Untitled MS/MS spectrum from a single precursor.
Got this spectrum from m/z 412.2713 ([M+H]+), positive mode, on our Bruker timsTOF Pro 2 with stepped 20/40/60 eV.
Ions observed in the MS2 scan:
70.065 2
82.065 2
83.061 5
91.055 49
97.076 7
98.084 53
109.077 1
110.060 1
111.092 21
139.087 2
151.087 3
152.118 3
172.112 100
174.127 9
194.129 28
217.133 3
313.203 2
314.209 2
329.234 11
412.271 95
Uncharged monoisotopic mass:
411.2634
Elemental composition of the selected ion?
C23H34N5O2+
For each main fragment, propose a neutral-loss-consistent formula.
172.112 C12H14N+; 98.084 C5H10N2+; 91.055 C7H7+
Fragment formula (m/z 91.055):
C7H7+
Which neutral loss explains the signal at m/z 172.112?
C11H20N4O2
Which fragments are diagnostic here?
91.055 = benzyl/tropylium
State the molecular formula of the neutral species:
C23H33N5O2
What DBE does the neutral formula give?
10
Detected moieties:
amide; tertiary amine; benzene ring; piperidine; piperazine
Which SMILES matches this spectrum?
Cc1cc(CN2CCN(CC(=O)NC3CCN(Cc4ccccc4)CC3)CC2)no1
